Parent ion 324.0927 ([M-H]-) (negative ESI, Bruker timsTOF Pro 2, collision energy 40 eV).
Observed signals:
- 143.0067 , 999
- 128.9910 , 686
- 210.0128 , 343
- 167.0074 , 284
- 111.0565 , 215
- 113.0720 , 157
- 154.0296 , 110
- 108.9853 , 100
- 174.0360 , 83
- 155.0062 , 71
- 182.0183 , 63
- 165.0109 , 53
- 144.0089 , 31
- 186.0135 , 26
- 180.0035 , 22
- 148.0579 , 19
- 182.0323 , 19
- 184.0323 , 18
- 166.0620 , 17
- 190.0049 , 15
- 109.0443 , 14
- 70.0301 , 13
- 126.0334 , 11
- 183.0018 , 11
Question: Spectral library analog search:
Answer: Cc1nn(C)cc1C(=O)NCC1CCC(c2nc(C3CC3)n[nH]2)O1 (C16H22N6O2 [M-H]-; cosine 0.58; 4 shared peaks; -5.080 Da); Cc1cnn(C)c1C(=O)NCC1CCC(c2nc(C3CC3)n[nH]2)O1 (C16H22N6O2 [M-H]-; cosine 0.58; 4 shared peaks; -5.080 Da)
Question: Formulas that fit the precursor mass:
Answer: C15H17ClFN3O2 (+2.0 ppm), C12H21Cl2F4N (+3.9 ppm), C18H13F2N3O (-8.3 ppm); 57 CHNOPSFCl formulas within 10 ppm
Question: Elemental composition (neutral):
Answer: C15H17ClFN3O2
Question: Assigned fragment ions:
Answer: 210.0128 C10H6ClFNO-; 167.0074 C9H5ClF-; 154.0296 C10H4NO-; 143.0067 C7H5ClF-; 128.9910 C6H3ClF-; 113.0720 C5H9N2O-; 111.0565 C5H7N2O-; 108.9853 C6H2Cl-
Question: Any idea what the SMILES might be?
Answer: CN1CCN(C(=O)NC2CC2c2ccc(Cl)c(F)c2)CC1=O
